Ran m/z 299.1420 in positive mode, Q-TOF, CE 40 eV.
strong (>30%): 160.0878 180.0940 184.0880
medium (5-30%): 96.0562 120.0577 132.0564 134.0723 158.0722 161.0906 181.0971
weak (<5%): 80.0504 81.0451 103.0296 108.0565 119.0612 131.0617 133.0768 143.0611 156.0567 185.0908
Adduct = [M+H]+
Candidate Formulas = C15H15FN6 (+1.7 ppm), C9H17F3N6O2 (-6.0 ppm), C8H20FN6O3P (+9.6 ppm); 33 CHNOPSFCl formulas within 10 ppm
Formula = C15H15FN6
Fragments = 184.0880 C11H10N3+; 180.0940 C9H11FN3+; 160.0878 C9H10N3+; 134.0723 C7H8N3+; 132.0564 C7H6N3+
Smiles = N#Cc1ccc(NCC2CC(F)CN2c2cccnn2)nc1
